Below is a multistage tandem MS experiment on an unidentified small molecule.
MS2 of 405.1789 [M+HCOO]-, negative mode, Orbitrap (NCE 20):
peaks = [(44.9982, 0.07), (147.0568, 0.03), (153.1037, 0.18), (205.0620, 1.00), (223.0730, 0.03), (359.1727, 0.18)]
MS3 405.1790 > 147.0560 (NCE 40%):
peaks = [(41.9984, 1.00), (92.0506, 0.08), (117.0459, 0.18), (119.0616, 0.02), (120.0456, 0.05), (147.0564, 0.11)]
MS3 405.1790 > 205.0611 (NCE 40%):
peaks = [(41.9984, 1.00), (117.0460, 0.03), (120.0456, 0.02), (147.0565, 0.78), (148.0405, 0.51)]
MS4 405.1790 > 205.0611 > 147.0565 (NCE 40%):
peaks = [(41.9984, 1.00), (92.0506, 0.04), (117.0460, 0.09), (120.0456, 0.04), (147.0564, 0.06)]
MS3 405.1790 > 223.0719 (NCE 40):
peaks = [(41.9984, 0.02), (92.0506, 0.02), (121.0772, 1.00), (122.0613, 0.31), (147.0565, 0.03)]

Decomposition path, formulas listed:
C19H25N4O6- -(C11H18N2O5)-> C8H7N2O-
C19H25N4O6- -(C9H16N2O3)-> C10H9N2O3- -(C2H2O2)-> C8H7N2O-
What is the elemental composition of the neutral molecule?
C18H24N4O4
SMILES:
NC(=O)COc1cccc(CNC(=O)N2CCCC2C(=O)NC2CC2)c1
